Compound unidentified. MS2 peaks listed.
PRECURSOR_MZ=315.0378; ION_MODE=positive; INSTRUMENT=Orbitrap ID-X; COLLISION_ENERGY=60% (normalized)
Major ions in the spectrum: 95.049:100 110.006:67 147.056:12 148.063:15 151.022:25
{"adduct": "[M+H]+", "formula": "C14H10N4OS2", "smiles": "COc1cccc(-c2nn3c(-c4cccs4)nnc3s2)c1"}
